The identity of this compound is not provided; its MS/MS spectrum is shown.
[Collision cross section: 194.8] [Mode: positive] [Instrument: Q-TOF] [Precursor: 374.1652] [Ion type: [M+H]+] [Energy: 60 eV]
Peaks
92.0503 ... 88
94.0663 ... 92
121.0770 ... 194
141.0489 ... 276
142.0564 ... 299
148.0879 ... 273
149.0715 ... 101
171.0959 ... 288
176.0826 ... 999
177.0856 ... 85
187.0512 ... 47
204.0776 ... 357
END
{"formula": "C18H23N5O2S", "smiles": "CCC(C)c1csc(N(C)C(=O)Cc2c(C)nc3cc(=O)[nH]n3c2C)n1"}
